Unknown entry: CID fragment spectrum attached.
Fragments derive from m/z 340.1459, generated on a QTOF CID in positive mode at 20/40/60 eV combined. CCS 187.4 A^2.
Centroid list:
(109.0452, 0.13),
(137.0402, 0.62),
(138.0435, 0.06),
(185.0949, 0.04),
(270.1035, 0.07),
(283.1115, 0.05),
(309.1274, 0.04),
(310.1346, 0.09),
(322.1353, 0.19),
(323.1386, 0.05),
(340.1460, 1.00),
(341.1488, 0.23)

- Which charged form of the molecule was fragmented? [M+H]+
- Loss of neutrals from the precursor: H2O (water) to 322.1353; CH2O (formaldehyde) to 310.1346
- Provide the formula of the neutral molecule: C19H18FN3O2
- Compound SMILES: Cc1ccc(C(=O)Nc2ccc3[nH]c(C4CCCO4)nc3c2)c(F)c1
